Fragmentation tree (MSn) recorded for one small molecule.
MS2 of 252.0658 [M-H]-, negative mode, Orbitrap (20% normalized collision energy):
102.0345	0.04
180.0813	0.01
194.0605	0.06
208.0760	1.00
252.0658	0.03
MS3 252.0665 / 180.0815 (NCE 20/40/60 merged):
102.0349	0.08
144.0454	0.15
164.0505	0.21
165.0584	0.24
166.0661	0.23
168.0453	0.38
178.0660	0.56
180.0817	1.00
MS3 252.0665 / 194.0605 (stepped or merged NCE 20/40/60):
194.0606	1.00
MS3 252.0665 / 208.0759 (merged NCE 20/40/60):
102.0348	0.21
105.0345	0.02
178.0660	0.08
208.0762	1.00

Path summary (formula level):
C15H10NO3-, minus C2O3 gives C13H10N-
C15H10NO3-, minus C2H2O2 gives C13H8NO-
C15H10NO3-, minus CO2 gives C14H10NO-
{"formula": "C15H11NO3", "class": "Benzoquinolines", "name": "Cridanimod", "smiles": "O=C(O)Cn1c2ccccc2c(=O)c2ccccc21"}
